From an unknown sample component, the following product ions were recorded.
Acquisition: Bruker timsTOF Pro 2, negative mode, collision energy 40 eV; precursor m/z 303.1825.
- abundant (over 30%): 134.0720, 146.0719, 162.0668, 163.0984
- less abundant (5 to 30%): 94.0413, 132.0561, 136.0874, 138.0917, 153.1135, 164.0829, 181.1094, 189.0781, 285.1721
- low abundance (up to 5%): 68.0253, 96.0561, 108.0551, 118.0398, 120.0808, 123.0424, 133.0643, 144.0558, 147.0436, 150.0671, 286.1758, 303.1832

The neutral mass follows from [M-H]- as 303.1825 + 1.0073 = 304.1898 Da.
13 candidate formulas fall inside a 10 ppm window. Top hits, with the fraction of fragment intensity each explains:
C16H24N4O2 -0.5 ppm, 99%
C9H21FN10O +4.6 ppm, 55%
C14H23F3N4 +7.5 ppm, 77%
C12H20N10 +8.3 ppm, 94%
In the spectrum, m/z 285.1721 is attributed to C16H21N4O- from C16H24N4O2, which C12H20N10 cannot reproduce.
Fragment-based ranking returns C16H24N4O2; error = -0.5 ppm, RDBE = 7.
The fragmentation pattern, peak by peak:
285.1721 C16H21N4O-, loss of water (H2O)
189.0781 C9H9N4O-, loss of C7H14O
164.0829 C8H10N3O-, loss of C8H13NO
163.0984 C8H11N4-, loss of C8H12O2
162.0668 C8H8N3O-, loss of C8H15NO
146.0719 C8H8N3-, loss of C8H15NO2
138.0917 C8H12NO-, loss of C8H11N3O
134.0720 C7H8N3-, loss of C9H15NO2
132.0561 C7H6N3-, loss of C9H17NO2
These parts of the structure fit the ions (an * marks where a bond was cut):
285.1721 *C1CC(c2nnc[nH]2)CC1CNC(=O)C(C)=C1CCCC1
189.0781 *C(=O)NCC1CC(c2nnc[nH]2)CC1*
164.0829 *CC1CC(c2nnc[nH]2)CC1O
163.0984 *NCC1CC(c2nnc[nH]2)CC1*
ID: C1CCC(=C(C)C(=O)NCC2CC(c3nnc[nH]3)CC2O)C1  FORMULA: C16H24N4O2
Spatial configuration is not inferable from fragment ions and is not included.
